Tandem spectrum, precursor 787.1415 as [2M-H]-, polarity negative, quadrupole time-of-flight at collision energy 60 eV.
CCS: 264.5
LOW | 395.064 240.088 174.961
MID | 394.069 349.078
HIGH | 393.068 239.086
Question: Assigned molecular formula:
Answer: C18H19ClN2O4S
Question: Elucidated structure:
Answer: O=C(O)c1ccc(CN2CCN(S(=O)(=O)c3cccc(Cl)c3)CC2)cc1
